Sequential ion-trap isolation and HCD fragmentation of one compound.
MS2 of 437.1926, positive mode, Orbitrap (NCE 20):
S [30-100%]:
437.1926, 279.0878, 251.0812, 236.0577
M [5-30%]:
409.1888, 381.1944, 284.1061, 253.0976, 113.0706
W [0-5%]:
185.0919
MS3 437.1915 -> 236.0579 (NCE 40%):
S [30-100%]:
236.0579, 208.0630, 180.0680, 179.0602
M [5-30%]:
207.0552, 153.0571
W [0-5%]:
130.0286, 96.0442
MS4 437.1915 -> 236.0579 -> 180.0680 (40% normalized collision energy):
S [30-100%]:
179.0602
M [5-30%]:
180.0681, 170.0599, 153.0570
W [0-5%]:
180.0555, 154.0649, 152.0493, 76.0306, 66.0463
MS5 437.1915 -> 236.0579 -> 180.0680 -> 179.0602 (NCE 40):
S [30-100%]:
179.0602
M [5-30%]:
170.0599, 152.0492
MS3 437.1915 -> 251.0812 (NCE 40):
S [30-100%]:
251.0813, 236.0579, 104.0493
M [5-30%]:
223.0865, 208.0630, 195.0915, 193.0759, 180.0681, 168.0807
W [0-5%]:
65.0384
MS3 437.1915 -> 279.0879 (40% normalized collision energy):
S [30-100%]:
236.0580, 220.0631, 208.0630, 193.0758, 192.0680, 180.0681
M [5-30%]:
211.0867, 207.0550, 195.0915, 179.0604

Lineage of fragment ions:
C22H25N6O4+ -(C10H19NO3)-> C12H6N5O+
C22H25N6O4+ -(C7H14N2O2)-> C15H11N4O2+
Give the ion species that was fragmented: [M+H]+
Suggest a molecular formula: C22H24N6O4
Translate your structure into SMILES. CCOC(=O)N1CCN(C(=O)c2nnn(-c3ccccc3OC)c2-c2ccccn2)CC1
